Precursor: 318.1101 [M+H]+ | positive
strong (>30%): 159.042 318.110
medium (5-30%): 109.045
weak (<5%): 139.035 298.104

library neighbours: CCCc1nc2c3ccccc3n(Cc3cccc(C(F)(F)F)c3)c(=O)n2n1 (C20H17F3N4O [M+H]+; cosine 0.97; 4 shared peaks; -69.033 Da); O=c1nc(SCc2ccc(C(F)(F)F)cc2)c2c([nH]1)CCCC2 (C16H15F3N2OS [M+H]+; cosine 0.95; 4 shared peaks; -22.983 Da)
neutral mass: 317.1027
candidate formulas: C18H14F3NO (+0.2 ppm), C9H21Cl2N5O3 (+2.1 ppm), C21H13F2N (+3.8 ppm), C11H21ClFNO6 (-4.2 ppm); 26 CHNOPSFCl formulas within 5 ppm
formula: C18H14F3NO
smiles: c1(C)cc(=O)n(Cc2cccc(C(F)(F)F)c2)c2ccccc12
instrument: Orbitrap ID-X
collision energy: merged NCE 20/30/45/60
